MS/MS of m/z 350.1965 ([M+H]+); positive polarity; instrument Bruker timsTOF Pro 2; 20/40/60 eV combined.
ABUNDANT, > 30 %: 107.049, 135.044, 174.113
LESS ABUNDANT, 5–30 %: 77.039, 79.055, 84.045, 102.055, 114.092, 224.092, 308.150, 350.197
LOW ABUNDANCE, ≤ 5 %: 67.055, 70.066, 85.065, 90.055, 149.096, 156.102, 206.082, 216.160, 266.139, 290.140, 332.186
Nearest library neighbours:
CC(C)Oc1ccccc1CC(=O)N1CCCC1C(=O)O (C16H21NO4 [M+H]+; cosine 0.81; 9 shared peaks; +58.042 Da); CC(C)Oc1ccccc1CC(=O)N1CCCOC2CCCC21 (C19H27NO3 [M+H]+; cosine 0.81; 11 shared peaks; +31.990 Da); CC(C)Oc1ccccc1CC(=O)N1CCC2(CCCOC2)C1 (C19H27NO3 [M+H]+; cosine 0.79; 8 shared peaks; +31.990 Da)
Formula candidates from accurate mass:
C19H27NO5 (+0.9 ppm), C12H27N7O3S (-1.1 ppm), C13H28N5O4P (+3.8 ppm), C20H28FNOS (+4.8 ppm); 31 CHNOPSFCl formulas within 10 ppm
What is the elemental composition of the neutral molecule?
C19H27NO5
Neutral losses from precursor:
C3H6 (propene) to 308.150
Ring/double-bond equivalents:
7
Molecular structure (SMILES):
CC(C)Oc1ccccc1CC(=O)N(CCC(=O)O)C1CCOCC1
Give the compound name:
3-[N-(oxan-4-yl)-2-[2-(propan-2-yloxy)phenyl]acetamido]propanoic acid
